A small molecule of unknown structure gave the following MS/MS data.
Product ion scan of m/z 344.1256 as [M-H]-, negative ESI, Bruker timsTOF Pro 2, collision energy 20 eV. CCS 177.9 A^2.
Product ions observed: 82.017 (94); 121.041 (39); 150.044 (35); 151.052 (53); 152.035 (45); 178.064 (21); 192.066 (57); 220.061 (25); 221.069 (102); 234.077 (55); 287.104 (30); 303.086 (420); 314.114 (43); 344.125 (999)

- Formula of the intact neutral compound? C17H19N3O5
- Report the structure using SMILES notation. N(C(=O)c1cccc2c1OCCCO2)C1COCC1Oc1cn[nH]c1
